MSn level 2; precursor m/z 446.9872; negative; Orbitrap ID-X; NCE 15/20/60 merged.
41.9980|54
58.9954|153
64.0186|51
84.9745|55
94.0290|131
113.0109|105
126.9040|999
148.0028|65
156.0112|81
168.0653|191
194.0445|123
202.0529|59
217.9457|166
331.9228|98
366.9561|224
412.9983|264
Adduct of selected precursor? [M-H]-. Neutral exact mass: 447.9954. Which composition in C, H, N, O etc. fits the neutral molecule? C15H17IN2O4S. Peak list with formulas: 217.9457 C6H5IN-; 202.0529 C8H12NO3S-; 156.0112 C6H6NO2S-; 126.9040 I-; 84.9745 C3HOS-; 58.9954 C2H3S-; 41.9980 CNO-. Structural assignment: CCOC(=O)C(N)CSC1CC(=O)N(c2ccc(I)cc2)C1=O.
